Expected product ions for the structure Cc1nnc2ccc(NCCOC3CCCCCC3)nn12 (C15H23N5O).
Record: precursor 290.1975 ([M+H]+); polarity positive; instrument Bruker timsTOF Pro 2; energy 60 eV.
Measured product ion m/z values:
abundant [>30%] | 135.0673 [C6H7N4+]
less abundant [5-30%] | 80.0499 [C5H6N+],95.0480 [C6H7O+],98.0604 [C5H8NO+],106.0527,107.0602,108.0562,134.0592,150.0782 [C6H8N5+],162.0780 [C7H8N5+],176.0939 [C8H10N5+],194.1042 [C8H12N5O+]
Ion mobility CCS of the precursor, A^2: 178.6
